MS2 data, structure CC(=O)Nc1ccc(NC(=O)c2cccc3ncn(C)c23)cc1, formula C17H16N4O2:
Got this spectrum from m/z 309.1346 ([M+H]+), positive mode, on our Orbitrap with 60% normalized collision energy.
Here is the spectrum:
1) (177.0658 0.037)
2) (163.0500 0.038)
3) (159.0550 0.580)
4) (149.0707 0.183)
5) (133.0757 0.243)
6) (132.0679 0.140)
7) (131.0601 1.000)
8) (107.0601 0.133)
9) (104.0491 0.061)
10) (92.0491 0.141)
11) (65.0383 0.044)
